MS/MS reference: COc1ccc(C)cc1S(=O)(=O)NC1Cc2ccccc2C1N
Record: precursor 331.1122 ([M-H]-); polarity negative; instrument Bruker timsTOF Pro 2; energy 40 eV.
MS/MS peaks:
- +++ over 30%: 200.039 [C8H10NO3S-], 121.053
- ++ 5 to 30%: 331.111 [C17H19N2O3S-], 185.029 [C8H9O3S-], 171.013 [C7H7O3S-], 168.013 [C7H6NO2S-], 122.038, 107.051 [C7H7O-]
